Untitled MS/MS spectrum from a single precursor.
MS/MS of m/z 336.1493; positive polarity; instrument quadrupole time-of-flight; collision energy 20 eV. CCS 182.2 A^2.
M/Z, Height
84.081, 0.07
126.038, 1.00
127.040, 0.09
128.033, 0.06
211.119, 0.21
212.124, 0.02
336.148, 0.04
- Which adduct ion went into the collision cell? [M+H]+
- Exact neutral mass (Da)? 335.1416
- What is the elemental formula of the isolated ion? C15H22N5O2S+
- The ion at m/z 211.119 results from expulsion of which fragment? C6H7NS
- Formula: C15H21N5O2S
- Unsaturation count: 8
- Which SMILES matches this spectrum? COC(=O)c1cn(C2CCN(Cc3sc(C)nc3C)CC2)nn1
